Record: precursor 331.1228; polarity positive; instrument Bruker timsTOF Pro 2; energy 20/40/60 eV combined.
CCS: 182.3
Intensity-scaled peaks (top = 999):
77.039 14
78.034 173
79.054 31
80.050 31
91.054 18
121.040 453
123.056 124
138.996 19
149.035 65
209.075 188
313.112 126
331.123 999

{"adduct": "[M+H]+", "fragments": "313.112 C16H17N4OS+; 209.075 C10H13N2OS+; 149.035 C7H5N2O2+; 123.056 C6H7N2O+; 121.040 C6H5N2O+; 80.050 C5H6N+; 78.034 C5H4N+", "neutral_losses": "H2O (water) to 313.112", "formula": "C16H18N4O2S", "smiles": "NC(=O)c1ccc(C(=O)Nc2nc3c(s2)CCCCCC3)nc1", "name": "N2-{4H,5H,6H,7H,8H,9H-cycloocta[d][1,3]thiazol-2-yl}pyridine-2,5-dicarboxamide"}
